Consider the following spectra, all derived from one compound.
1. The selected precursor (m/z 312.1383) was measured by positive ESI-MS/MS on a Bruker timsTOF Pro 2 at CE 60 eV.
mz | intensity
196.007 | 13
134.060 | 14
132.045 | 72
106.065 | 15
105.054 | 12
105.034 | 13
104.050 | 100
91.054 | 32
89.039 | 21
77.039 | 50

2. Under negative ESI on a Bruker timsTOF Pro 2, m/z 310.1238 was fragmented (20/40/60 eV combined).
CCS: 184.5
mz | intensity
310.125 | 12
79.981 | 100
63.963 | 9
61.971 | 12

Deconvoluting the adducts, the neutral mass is 311.1310 from 312.1383 as [M+H]+; 311.1311 from 310.1238 as [M-H]-.
Formula	C14H21N3O3S
Fragments	from the [M+H]+ precursor, 132.045 C8H6NO+; 104.050 C7H6N+; 91.054 C7H7+; 89.039 C7H5+; 77.039 C6H5+
Name	N-{[4-(2-methylpiperidine-1-carbonyl)phenyl]methyl}aminosulfonamide
Smiles	C1CCCC(C)N1C(=O)c1ccc(CNS(N)(=O)=O)cc1
